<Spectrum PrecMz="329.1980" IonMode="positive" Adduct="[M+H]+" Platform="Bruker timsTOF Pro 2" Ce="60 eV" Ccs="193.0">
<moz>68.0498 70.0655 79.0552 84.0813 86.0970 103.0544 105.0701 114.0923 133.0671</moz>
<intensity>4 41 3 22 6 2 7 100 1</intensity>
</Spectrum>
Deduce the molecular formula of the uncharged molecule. C18H24N4O2
Candidate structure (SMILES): Cc1cc(C)cc(C(=O)Nc2cnn(CCN3CCOCC3)c2)c1
